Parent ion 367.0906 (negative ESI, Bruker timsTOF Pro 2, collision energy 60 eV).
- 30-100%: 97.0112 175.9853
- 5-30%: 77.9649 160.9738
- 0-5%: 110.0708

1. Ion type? [M-H]-
2. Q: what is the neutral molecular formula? C15H20N4O3S2
3. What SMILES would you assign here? Cc1cc(N2CCCC(NS(=O)(=O)c3ccc(C)s3)C2=O)n(C)n1
